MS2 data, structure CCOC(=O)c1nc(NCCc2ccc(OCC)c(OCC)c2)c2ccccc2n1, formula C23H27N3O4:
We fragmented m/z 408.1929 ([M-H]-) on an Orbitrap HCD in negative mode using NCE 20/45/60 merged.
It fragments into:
peak_mz | 408.1933 | 144.0559 | 121.0288 | 150.0678 | 216.0766 | 229.0845
Rel. Int. | 100 | 36 | 34 | 15 | 13 | 6
assignment | - | C8H6N3- | - | - | C11H10N3O2- | C12H11N3O2-
